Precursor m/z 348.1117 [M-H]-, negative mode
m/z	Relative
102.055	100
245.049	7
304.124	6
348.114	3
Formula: C17H20ClN3O3
Fragments: 304.124 C16H19ClN3O-, 245.049 C13H10ClN2O-, 102.055 C4H8NO2-
Smiles: c1(CC(=O)N(CC)CC(=O)O)c(C)nn(-c2ccc(Cl)cc2)c1C
Instrument: Bruker timsTOF Pro 2
Collision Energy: 20/40/60 eV combined
Ccs: 194.2
